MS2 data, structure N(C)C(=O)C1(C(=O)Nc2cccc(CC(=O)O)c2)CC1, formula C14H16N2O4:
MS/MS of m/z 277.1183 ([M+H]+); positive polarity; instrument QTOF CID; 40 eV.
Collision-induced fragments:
```text
1) 69.0343|383
2) 106.0667|57
3) 126.0555|999
4) 129.0690|55
5) 132.0448|131
6) 144.0812|195
7) 145.0770|252
8) 156.0809|65
9) 171.0676|60
10) 172.0766|162
11) 173.0817|84
12) 182.0604|629
13) 184.0767|112
14) 191.0818|88
15) 197.0723|64
16) 200.0700|519
17) 202.0866|143
18) 213.1032|374
```
Ion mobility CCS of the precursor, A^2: 162.2
